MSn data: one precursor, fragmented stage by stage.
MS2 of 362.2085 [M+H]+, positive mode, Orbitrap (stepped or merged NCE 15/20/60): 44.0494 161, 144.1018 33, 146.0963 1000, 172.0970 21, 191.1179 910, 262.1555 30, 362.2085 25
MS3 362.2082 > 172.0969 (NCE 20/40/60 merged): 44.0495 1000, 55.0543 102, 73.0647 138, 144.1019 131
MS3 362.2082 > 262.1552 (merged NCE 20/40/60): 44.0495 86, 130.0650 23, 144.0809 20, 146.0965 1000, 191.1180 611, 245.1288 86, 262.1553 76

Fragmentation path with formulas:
C19H28N3O4+ -(C11H14N2O)-> C8H14NO3+
C19H28N3O4+ -(C5H8O2)-> C14H20N3O2+
1. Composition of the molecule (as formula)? C19H27N3O4
2. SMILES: CC(NC(=O)C(O)C(C)C)C(=O)NC1C(=O)N(C)CCc2ccccc21
3. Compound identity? Semagacestat
